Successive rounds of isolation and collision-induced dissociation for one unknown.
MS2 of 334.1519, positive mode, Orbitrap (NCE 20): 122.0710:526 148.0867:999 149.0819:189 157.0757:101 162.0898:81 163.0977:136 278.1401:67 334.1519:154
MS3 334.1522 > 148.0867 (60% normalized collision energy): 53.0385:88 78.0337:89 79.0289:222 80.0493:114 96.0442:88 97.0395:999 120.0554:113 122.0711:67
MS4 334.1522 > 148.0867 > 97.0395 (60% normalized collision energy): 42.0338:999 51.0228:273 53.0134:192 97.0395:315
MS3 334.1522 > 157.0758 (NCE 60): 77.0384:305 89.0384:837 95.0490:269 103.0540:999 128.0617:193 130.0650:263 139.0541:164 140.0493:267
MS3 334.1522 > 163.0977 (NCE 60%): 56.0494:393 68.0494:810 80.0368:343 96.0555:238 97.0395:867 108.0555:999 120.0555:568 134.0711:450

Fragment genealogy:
C16H16N9+ -(C8H6N6)-> C8H10N3+
C16H16N9+ -(C8H5N5)-> C8H11N4+
What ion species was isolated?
[M+H]+
Suggest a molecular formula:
C16H15N9
Title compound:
2-(4-{[1,2,3,4]TETRAZOLO[5,1-A]PHTHALAZIN-6-YL}PIPERAZIN-1-YL)PYRIMIDINE
Annotated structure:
c1ccnc(N2CCN(c3nn4nnnc4c4ccccc34)CC2)n1
